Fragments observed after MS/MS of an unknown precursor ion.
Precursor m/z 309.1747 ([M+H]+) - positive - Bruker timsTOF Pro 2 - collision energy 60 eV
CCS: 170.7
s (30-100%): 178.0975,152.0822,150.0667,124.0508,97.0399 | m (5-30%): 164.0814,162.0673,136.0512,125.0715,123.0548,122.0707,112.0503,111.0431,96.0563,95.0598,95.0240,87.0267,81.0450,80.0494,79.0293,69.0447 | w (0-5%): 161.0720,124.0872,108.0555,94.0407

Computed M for [M+H]+: 309.1747 - 1.0073 = 308.1674
Accurate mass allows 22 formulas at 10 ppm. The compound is C15H24N4OS (+1.1 ppm, 6 rings plus double bonds).
Here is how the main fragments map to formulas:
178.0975 C9H12N3O+, loss of C6H13NS
152.0822 C7H10N3O+, loss of C8H15NS
150.0667 C7H8N3O+, loss of C8H17NS
124.0508 C5H6N3O+, loss of C10H19NS
97.0399 C4H5N2O+, loss of C11H20N2S
Structure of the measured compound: 1-ethyl-3-{4-[(thiolan-3-yl)amino]piperidin-1-yl}-1,2-dihydropyrazin-2-one, C15H24N4OS, CCn1ccnc(N2CCC(NC3CCSC3)CC2)c1=O.
